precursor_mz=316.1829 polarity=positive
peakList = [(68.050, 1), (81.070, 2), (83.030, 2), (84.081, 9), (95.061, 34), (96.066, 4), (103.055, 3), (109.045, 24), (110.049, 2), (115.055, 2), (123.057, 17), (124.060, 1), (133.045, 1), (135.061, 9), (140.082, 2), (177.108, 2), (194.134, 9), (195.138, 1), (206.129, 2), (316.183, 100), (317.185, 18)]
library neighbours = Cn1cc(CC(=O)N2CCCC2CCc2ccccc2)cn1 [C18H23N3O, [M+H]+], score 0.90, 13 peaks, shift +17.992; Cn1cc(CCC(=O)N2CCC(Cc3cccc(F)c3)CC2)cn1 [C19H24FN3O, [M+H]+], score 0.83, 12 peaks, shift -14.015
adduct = [M+H]+
neutral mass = 315.1747
candidate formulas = C10H24ClF2N7 (+2.0 ppm), C18H22FN3O (+3.0 ppm), C13H22F5N3 (+7.1 ppm), C11H19F2N9 (+7.9 ppm); 23 CHNOPSFCl formulas within 10 ppm
formula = C18H22FN3O
diagnostic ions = 109.045 = fluorobenzyl
smiles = c1(F)cccc(CC2(C)CCCN2C(=O)Cc2cnn(C)c2)c1
instrument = Bruker timsTOF Pro 2
collision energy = stepped 20/40/60 eV
